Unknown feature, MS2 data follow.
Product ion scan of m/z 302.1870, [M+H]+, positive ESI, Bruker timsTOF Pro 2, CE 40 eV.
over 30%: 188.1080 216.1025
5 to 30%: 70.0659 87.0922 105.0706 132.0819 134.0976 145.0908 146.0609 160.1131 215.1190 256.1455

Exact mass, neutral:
301.1790
What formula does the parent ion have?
C17H24N3O2+
Which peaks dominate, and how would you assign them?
216.1025 C13H14NO2+; 188.1080 C12H14NO+; 160.1131 C11H14N+; 146.0609 C9H8NO+; 87.0922 C4H11N2+
Ion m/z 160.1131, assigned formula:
C11H14N+
Product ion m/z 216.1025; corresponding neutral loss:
C4H10N2
Characteristic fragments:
70.0659 = pyrrolinium (proline/pyrrolidine immonium)
State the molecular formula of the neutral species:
C17H23N3O2
What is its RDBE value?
8
Substructures:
amide; lactam; primary amine; benzene ring; pyrrolidine
Name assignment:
3-(3-aminopyrrolidine-1-carbonyl)-1-(3,4-dimethylphenyl)pyrrolidin-2-one
Give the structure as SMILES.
Cc1ccc(N2CCC(C(=O)N3CCC(N)C3)C2=O)cc1C
